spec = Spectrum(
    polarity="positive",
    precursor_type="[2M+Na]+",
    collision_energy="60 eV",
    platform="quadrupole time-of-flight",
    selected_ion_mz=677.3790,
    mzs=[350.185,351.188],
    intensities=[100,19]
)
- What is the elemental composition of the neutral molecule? C19H25N3O2
- Interpreted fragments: 350.185 C19H25N3NaO2+
